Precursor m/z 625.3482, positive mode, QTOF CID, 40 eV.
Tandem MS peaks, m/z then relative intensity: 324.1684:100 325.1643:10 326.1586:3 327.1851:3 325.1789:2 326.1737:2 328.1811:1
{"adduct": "[2M+Na]+", "neutral_mass": "301.1790", "formula": "C17H23N3O2"}
